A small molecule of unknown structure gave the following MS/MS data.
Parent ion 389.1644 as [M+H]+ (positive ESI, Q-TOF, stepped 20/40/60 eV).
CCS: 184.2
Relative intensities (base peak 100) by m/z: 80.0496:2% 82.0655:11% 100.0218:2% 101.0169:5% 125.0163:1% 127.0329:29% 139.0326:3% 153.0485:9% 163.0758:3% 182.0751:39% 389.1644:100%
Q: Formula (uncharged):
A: C19H24N4O3S
Q: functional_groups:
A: amide, tertiary amine, aniline nitrogen, benzene ring, piperazine, thiazole
Q: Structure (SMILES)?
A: O=C(CN1CCN(c2nccs2)CC1)NCCc1ccc2c(c1)OCCO2
Q: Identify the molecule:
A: N-[2-(2,3-dihydro-1,4-benzodioxin-6-yl)ethyl]-2-[4-(1,3-thiazol-2-yl)piperazin-1-yl]acetamide
